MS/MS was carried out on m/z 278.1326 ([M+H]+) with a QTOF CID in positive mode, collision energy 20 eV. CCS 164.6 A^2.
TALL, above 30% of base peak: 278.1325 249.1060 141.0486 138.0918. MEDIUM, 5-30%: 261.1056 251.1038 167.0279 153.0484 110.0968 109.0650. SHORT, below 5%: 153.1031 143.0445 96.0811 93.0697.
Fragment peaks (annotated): 249.1060 C13H17N2OS+, 141.0486 C6H9N2S+, 138.0918 C8H12NO+. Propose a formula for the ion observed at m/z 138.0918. C8H12NO+. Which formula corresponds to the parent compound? C14H19N3OS. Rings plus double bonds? 7. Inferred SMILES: O=C(Nc1nc(C2CC2)cs1)C1CC12CCNCC2.
